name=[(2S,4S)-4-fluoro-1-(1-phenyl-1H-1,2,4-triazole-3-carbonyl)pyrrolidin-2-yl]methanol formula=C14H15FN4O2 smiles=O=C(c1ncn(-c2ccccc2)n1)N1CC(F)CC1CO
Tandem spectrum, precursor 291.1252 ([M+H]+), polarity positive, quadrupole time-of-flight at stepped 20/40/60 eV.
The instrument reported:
(77.038,10%);
(82.065,8%);
(90.034,5%);
(102.072,42%);
(117.045,13%);
(172.051,100%);
(173.046,3%);
(273.116,28%);
(291.124,51%)
CCS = 164.5
